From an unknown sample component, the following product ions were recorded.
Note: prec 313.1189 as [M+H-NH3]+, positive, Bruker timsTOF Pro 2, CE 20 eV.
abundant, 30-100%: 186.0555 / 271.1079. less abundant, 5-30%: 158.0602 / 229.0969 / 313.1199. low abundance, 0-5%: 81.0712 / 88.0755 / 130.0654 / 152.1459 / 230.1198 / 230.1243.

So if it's [M+H-NH3]+, the molecule itself is 313.1189 + 16.0193 = 329.1382 Da.
Against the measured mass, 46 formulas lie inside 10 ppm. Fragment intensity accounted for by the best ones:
C10H19N9O2S -0.2 ppm, 99%
C17H19N3O4 +1.9 ppm, 98%
C11H20N7O3P +5.0 ppm, 99%
C8H18F3N9S +7.2 ppm, 99%
Equal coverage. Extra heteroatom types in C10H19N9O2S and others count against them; C17H19N3O4 stands (+1.9 ppm, RDBE 10).
How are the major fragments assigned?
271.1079 C15H15N2O3+, loss of C2H2O
229.0969 C13H13N2O2+, loss of C4H4O2
186.0555 C11H8NO2+, loss of C6H9NO2
158.0602 C10H8NO+, loss of C7H9NO3
These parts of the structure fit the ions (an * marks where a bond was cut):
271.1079 *C1COCCN1C(=O)c1oc(-c2ccccc2)nc1C
229.0969 *CCN(*)C(=O)c1oc(-c2ccccc2)nc1C
186.0555 *C(=O)c1oc(-c2ccccc2)nc1C
158.0602 *c1oc(-c2ccccc2)nc1C
Answer: C17H19N3O4, Cc1nc(-c2ccccc2)oc1C(=O)N1CCOCC1CC(N)=O
